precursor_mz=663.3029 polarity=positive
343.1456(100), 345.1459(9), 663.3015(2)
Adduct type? [2M+Na]+. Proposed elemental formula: C17H24N2O2S. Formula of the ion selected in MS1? C34H48N4NaO4S2+. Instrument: Bruker timsTOF Pro 2. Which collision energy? 20/40/60 eV combined. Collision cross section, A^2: 255.3.
